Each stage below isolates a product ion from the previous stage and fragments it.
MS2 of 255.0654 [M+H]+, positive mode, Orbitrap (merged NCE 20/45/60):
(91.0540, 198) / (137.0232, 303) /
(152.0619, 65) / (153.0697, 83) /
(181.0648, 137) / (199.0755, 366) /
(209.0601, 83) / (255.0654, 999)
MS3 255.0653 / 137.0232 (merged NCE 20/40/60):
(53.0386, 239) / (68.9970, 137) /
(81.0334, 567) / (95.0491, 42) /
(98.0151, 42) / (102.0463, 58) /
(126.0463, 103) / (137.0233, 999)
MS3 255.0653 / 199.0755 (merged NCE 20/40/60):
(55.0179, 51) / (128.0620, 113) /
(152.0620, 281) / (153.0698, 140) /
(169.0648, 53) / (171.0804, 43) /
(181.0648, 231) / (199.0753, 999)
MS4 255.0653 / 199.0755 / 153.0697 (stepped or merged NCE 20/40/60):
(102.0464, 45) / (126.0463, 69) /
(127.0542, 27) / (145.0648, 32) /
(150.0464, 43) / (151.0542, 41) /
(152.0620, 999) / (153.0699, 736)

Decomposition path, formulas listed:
C15H11O4+, minus C8H6O gives C7H5O3+
C15H11O4+, minus C2O2 gives C13H11O2+, minus CH2O2 gives C12H9+
Give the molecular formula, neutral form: C15H10O4
What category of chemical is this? Phenylpropanoids and polyketides > Aurone flavonoids
NP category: Shikimates and Phenylpropanoids; Flavonoids
In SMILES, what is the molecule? Oc1ccc(C=C2Oc3cc(O)ccc3C2=O)cc1
Identity: Hispidol
Known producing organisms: Retama raetam, Glycine max
